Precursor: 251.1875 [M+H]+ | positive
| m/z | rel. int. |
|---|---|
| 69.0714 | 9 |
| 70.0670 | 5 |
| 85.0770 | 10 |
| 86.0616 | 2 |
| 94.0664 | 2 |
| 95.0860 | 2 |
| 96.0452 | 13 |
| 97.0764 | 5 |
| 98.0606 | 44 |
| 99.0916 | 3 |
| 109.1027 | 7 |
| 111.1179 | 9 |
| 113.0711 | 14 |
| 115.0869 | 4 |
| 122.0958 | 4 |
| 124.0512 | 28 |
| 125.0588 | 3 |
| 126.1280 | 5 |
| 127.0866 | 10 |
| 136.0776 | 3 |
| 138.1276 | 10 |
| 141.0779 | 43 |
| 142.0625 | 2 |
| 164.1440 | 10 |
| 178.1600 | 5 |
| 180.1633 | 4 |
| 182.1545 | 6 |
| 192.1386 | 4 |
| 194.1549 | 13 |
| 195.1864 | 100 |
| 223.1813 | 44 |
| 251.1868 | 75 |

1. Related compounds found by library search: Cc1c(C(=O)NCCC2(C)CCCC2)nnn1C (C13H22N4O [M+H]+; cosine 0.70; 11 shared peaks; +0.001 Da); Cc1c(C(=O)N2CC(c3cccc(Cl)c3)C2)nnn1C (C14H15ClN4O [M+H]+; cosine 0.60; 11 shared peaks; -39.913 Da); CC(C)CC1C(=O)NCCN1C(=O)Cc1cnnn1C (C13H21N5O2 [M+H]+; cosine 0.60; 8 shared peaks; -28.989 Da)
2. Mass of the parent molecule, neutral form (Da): 250.1794
3. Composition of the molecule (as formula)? C13H22N4O
4. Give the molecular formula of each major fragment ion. 141.0779 C5H9N4O+, 124.0512 C5H6N3O+, 98.0606 C5H8NO+
5. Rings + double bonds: 5
6. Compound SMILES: Cc1c(C(=O)NCC2CCCC2(C)C)nnn1C
7. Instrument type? Bruker timsTOF Pro 2
8. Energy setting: 20 eV
9. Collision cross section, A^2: 164.2
